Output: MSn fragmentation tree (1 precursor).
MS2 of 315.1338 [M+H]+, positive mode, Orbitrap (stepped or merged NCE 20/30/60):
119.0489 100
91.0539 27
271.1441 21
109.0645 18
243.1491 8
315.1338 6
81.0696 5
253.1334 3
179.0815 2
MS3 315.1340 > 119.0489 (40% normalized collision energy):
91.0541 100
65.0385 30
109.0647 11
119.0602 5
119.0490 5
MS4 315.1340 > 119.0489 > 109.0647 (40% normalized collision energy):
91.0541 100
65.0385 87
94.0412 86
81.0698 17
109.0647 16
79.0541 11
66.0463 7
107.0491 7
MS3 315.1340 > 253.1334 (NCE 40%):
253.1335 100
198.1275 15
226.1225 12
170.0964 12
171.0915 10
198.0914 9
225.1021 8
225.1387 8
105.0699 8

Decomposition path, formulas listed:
C17H19N2O4+ -(C9H12N2O3)-> C8H7O+
C17H19N2O4+ -(CH2O3)-> C16H17N2O+
What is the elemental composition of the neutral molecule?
C17H18N2O4
Output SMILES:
Cc1ccc(C(=O)N2CCC(c3ocnc3C(=O)O)CC2)cc1
